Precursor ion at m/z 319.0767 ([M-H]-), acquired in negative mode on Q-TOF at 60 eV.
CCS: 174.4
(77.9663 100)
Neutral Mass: 320.0831
Formula: C15H16N2O4S
Fragments: 77.9663 NO2S-
Smiles: NS(=O)(=O)c1ccc(C(=O)N2CCCC2c2ccccc2)o1
